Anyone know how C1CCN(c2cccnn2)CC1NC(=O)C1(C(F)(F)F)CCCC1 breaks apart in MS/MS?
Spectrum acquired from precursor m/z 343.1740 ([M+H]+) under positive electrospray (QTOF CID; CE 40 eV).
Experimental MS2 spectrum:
ions = [(97.0455, 0.05), (108.0562, 0.29), (117.0515, 0.15), (134.0717, 0.19), (162.1031, 1.00), (180.1138, 0.05), (248.1262, 0.17), (343.1746, 0.25)]
